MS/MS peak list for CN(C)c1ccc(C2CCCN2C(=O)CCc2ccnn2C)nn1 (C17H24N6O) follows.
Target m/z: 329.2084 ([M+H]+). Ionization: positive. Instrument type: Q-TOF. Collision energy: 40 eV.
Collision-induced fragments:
(106.066, 2) (C7H8N+); (124.088, 3) (C6H10N3+); (131.061, 3) (C8H7N2+); (132.069, 4) (C8H8N2+); (133.077, 12) (C8H9N2+); (161.096, 14); (164.119, 5) (C9H14N3+); (174.103, 6) (C10H12N3+);
(176.119, 100) (C10H14N3+); (190.135, 2) (C11H16N3+); (193.145, 5) (C10H17N4+)
Collision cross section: 170.5
